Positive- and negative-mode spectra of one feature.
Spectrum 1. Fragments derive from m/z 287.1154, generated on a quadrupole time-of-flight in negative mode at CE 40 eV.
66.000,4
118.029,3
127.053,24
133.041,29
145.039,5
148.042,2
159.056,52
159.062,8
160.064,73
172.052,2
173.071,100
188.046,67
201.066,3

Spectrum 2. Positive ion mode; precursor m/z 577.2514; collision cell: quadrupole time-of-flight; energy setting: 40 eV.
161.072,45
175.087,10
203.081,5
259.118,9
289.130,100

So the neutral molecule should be 288.1227 from 287.1154 as [M-H]-, 288.1221 from 577.2514 as [2M+H]+.
Q: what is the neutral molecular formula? C14H16N4O3. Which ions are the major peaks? from the [2M+H]+ precursor, 289.130 C14H17N4O3+, 259.118 C13H15N4O2+, 203.081 C11H11N2O2+, 175.087 C10H11N2O+, 161.072 C9H9N2O+. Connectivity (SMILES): COCc1noc(CCc2c(C)[nH]c(=O)c(C#N)c2C)n1.
